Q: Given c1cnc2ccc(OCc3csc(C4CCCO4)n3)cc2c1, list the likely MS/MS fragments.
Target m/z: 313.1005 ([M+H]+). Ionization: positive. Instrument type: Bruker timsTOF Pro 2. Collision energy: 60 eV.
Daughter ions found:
BIG PEAKS, > 30 %: [154.066 146.061 [C9H8NO+] 117.058 [C8H7N+]]
MID-SIZE PEAKS, 5–30 %: [214.033 183.068 182.061 91.054 71.050 [C4H7O+]]
Collision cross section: 175.2
